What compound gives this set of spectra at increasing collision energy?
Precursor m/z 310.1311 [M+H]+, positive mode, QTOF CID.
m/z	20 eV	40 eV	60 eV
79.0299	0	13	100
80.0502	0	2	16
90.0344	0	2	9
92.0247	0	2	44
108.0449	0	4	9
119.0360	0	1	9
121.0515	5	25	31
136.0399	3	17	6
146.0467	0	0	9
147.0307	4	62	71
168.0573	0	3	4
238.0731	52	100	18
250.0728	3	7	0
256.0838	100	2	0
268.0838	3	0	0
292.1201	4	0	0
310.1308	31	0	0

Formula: C16H15N5O2
Smiles: O=C(Nc1ccccc1OCC1CC1)c1nc2ncccn2n1
